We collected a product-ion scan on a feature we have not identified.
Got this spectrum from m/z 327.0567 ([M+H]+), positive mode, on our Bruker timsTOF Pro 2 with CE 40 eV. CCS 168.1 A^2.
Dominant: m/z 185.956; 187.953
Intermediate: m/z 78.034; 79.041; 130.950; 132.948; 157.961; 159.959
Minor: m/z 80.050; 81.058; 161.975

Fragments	185.956 C6H5BrNO+; 157.961 C5H5BrN+; 78.034 C5H4N+
Formula	C11H15BrN6O
Groups	amide, aryl bromide
Smiles	C(CCC)(NC(=O)c1cc(Br)cn1C)c1nnn[nH]1
